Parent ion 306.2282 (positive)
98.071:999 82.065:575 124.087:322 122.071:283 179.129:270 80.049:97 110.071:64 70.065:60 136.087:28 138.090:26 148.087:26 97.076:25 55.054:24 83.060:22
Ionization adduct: [M+H]+
Determine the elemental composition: C16H27N5O
2D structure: Cn1ccnc1N1CCN(CC(=O)NC2CCCCC2)CC1
Which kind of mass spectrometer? Orbitrap ID-X
Energy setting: NCE 60%
